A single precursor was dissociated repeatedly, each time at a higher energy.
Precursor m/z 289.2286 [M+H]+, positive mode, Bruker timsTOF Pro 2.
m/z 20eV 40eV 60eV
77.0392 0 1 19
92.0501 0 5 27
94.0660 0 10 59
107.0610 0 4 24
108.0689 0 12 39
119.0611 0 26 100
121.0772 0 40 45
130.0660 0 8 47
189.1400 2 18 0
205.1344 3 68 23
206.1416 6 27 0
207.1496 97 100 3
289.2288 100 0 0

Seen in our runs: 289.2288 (C18H29N2O+) tops the low-energy scan, 119.0611 (C7H7N2+) tops the high-energy scan.
- Neutral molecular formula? C18H28N2O
- Please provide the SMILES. CC(Nc1ccccc1N1CCC(CO)CC1)C1CCC1
